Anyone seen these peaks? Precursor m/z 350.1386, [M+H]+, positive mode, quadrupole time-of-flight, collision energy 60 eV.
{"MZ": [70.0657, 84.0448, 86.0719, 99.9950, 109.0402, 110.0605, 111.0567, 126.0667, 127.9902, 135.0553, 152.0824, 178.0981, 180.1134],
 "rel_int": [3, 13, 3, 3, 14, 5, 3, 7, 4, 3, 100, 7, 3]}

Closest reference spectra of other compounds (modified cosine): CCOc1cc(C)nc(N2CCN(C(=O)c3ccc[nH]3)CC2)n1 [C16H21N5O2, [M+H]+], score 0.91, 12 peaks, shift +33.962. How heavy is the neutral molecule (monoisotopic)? 349.1306. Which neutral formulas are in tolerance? C11H17F2N7O4 (+0.9 ppm), C16H20ClN5O2 (+2.2 ppm), C11H20FN7O3S (-5.5 ppm), C11H22F3N3O4S (+8.6 ppm), C18H23NO4S (-9.9 ppm); 71 CHNOPSFCl formulas within 10 ppm. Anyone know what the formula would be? C16H20ClN5O2. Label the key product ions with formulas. 180.1134 C9H14N3O+, 178.0981 C9H12N3O+, 152.0824 C7H10N3O+, 127.9902 C5H3ClNO+, 111.0567 C5H7N2O+, 109.0402 C5H5N2O+, 84.0448 C4H6NO+. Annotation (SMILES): CCOc1cc(C)nc(N2CCN(C(=O)c3cc(Cl)c[nH]3)CC2)n1. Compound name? 2-[4-(4-chloro-1H-pyrrole-2-carbonyl)piperazin-1-yl]-4-ethoxy-6-methylpyrimidine.
